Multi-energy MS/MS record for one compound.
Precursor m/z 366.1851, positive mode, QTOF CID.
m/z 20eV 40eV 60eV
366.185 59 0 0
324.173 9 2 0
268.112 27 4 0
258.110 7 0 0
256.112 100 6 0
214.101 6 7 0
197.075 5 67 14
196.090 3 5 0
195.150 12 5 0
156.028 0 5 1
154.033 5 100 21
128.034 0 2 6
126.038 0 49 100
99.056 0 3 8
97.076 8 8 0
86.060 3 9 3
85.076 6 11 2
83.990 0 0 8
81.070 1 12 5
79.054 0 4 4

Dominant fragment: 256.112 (C11H18N3O2S+) at low energy, 126.038 (C6H8NS+) at high energy.
ADDUCT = [M+H]+
FRAGMENTS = 268.112 C12H18N3O2S+, 256.112 C11H18N3O2S+, 197.075 C9H13N2OS+, 195.150 C11H19N2O+, 154.033 C7H8NOS+, 126.038 C6H8NS+, 85.076 C4H9N2+, 81.070 C6H9+
FORMULA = C18H27N3O3S
SMILES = CCCc1ncc(C(=O)N2CCN(C(C)=O)C3(CCOCC3)CC2)s1
